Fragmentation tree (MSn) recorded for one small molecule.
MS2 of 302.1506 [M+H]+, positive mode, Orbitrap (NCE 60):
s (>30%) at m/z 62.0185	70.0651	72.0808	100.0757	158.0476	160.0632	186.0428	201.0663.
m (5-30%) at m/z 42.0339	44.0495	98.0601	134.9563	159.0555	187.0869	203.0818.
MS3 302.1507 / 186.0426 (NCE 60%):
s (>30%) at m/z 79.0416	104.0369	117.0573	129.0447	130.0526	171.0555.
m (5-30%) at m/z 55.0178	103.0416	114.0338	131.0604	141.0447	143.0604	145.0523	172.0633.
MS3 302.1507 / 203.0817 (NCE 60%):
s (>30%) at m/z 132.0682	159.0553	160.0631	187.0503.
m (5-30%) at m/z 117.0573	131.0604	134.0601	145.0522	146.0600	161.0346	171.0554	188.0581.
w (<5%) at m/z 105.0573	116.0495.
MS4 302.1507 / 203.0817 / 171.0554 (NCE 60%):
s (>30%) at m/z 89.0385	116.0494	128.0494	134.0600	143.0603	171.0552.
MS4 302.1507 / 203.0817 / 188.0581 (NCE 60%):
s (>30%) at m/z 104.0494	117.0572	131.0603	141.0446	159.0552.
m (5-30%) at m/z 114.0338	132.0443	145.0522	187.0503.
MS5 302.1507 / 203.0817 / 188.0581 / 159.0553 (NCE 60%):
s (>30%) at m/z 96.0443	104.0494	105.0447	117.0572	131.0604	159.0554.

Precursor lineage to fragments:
C16H20N3O3+, minus C6H14NO gives C10H6N2O2+
C16H20N3O3+, minus C5H9NO gives C11H11N2O2+, minus CH4O gives C10H7N2O+
C16H20N3O3+, minus C5H9NO gives C11H11N2O2+, minus CH3 gives C10H8N2O2+, minus CHO gives C9H7N2O+
1. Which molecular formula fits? C16H19N3O3
2. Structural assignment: COc1ccc(NC(=O)C2CN(C)CCO2)c2cccnc12
